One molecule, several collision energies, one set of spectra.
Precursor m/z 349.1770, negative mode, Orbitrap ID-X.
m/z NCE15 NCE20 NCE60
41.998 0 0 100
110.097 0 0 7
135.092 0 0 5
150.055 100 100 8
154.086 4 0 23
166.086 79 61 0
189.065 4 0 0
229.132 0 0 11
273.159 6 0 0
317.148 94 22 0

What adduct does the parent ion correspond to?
[M-H]-
Product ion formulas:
154.086 C8H12NO2-; 41.998 CNO-
What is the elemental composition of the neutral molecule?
C18H26N2O5
Canonical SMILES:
COC(=O)C(CC(C)C)NC(=O)CCNC(=O)c1ccc(OC)cc1
